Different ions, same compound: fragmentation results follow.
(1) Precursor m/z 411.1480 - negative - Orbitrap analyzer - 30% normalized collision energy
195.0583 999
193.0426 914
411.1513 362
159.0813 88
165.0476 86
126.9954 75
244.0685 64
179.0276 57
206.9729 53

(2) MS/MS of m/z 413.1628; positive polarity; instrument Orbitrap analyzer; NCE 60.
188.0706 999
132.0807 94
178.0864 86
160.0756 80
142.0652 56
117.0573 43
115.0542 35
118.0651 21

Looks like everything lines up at 412.1553 from 411.1480 as [M-H]-; 412.1555 from 413.1628 as [M+H]+ neutral.
1. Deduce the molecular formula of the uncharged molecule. C23H25ClN2O3
2. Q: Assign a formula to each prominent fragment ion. from the [M-H]- precursor, 195.0583 C11H12ClO-, 193.0426 C11H10ClO-, 179.0276 C10H8ClO-, 165.0476 C10H10Cl-, 159.0813 C11H11O-
3. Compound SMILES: CN1C(=O)CCc2cc(C(=O)NCC3(c4ccc(Cl)cc4)CCOCC3)ccc21
4. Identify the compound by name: N-{[4-(4-chlorophenyl)oxan-4-yl]methyl}-1-methyl-2-oxo-1,2,3,4-tetrahydroquinoline-6-carboxamide
